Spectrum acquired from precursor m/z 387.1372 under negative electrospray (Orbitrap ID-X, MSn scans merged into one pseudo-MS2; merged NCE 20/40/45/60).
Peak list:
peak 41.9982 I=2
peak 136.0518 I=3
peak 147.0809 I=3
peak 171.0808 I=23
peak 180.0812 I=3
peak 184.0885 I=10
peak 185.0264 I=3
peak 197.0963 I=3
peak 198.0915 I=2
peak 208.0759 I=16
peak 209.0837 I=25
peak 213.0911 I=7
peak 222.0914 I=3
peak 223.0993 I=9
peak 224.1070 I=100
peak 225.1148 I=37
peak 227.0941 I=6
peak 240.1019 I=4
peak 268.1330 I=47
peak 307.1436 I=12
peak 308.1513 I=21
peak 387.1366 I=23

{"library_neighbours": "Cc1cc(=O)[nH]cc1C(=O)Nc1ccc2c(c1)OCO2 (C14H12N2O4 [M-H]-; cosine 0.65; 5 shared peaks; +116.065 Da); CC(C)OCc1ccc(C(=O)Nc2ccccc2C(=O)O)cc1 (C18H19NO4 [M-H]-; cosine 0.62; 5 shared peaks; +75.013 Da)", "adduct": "[M-H]-", "candidate_formulas": "C17H22F2N2O6 (-0.3 ppm), C19H27F2O2PS (+1.9 ppm), C12H22F6N2O5 (+3.1 ppm), C20H24N2O4S (-3.1 ppm), C17H25ClF4O3 (+4.2 ppm); 64 CHNOPSFCl formulas within 5 ppm", "formula": "C20H24N2O4S", "smiles": "c1cc(CC(=O)NC2CC2)ccc1NS(=O)(=O)c1cc(C)c(OC)c(C)c1"}
